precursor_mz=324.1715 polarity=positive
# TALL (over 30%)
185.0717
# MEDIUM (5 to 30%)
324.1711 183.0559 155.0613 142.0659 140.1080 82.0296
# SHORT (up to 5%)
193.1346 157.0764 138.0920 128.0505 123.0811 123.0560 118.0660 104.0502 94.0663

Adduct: [M+H]+
Neutral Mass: 323.1634
Formula: C19H21N3O2
Smiles: O=C(c1cnc(-c2ccccc2)nc1)N1CCC2(CCOCC2)C1
Name: 2-(2-phenylpyrimidine-5-carbonyl)-8-oxa-2-azaspiro[4.5]decane
Instrument: Bruker timsTOF Pro 2
Collision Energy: 40 eV
Ccs: 186.2
